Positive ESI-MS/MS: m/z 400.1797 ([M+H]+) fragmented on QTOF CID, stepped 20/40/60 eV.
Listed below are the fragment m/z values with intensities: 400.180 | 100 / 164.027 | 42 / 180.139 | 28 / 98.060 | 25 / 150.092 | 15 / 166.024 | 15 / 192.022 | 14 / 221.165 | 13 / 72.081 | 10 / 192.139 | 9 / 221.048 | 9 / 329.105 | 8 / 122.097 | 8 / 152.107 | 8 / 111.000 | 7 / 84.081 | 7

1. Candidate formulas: C22H26ClN3O2 (+2.7 ppm), C15H22F5N5O2 (+7.7 ppm), C15H25N7O4S (+8.9 ppm); 90 CHNOPSFCl formulas within 10 ppm
2. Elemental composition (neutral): C22H26ClN3O2
3. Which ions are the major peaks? 192.022 C10H7ClNO+, 180.139 C11H18NO+, 164.027 C9H7ClN+, 150.092 C9H12NO+, 98.060 C5H8NO+
4. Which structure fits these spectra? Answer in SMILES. O=C(C1CC12CCN(Cc1cc(-c3ccc(Cl)cc3)no1)CC2)N1CCCC1
